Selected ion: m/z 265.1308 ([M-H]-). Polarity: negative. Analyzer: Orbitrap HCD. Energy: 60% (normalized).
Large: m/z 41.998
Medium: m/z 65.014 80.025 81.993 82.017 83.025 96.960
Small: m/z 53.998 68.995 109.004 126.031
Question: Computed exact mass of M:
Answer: 266.1379
Question: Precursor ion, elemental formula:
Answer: C12H17N4O3-
Question: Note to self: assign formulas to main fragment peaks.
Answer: 83.025 C3H3N2O-, 82.017 C3H2N2O-, 80.025 C3H2N3-, 65.014 C3HN2-, 41.998 CNO-
Question: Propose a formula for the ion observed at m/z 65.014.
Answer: C3HN2-
Question: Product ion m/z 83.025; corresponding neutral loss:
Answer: C9H14N2O2
Question: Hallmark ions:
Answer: 41.998 = cyanate
Question: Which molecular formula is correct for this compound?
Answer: C12H18N4O3
Question: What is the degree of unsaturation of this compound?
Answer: 6
Question: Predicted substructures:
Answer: amide; aniline nitrogen; pyrimidine
Question: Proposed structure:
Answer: CN(C(=O)c1[nH]c(=O)[nH]c(=O)c1N)C1CCCCC1
